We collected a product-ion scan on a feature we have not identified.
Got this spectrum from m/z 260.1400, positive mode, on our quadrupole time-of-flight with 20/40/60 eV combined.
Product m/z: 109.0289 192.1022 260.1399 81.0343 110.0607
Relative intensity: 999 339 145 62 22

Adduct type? [M+H]+. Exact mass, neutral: 259.1321. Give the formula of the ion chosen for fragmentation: C14H18N3O2+. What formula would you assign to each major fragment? 192.1022 C11H14NO2+, 109.0289 C6H5O2+, 81.0343 C5H5O+. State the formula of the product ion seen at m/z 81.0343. C5H5O+. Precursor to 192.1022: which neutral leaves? C3H4N2. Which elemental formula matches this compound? C14H17N3O2. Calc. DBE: 8. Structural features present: amide; piperidine; furan; pyrazole. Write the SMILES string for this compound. n1cccn1C1CCN(C(=O)c2coc(C)c2)CC1.
